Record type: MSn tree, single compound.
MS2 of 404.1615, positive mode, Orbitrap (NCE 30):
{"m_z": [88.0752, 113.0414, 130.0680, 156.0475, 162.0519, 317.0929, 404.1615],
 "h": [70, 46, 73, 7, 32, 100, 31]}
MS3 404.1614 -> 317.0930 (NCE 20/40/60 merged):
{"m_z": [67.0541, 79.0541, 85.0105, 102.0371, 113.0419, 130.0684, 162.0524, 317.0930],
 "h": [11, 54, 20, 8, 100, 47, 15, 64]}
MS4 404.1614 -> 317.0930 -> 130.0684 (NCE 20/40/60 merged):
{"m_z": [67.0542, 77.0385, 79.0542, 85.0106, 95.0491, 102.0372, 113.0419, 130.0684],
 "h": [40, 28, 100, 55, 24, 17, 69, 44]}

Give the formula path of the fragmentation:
C18H25F3N3O2S+ -(C4H9NO)-> C14H16F3N2OS+ -(C8H4F3NO)-> C6H12NS+
{"adduct": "[M+H]+", "formula": "C18H24F3N3O2S", "smiles": "O=C(NCC1(N2CCOCC2)CCSCC1)Nc1ccccc1C(F)(F)F"}
